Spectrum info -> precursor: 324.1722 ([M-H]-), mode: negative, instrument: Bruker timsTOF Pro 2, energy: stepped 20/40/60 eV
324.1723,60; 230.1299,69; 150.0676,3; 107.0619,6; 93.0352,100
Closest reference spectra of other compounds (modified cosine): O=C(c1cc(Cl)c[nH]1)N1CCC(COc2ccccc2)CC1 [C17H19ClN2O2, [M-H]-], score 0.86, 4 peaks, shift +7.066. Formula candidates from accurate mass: C19H23N3O2 (+1.4 ppm), C16H24FN3O3 (-2.1 ppm), C11H27N5O4S (+3.4 ppm), C14H29FNO4P (-7.2 ppm), C17H22F3N3 (+8.9 ppm); 27 CHNOPSFCl formulas within 10 ppm. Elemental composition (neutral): C19H23N3O2. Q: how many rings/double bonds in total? 10. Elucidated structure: O=C(NC1CCC(Oc2ccccc2)CC1)c1cc(C2CC2)[nH]n1.
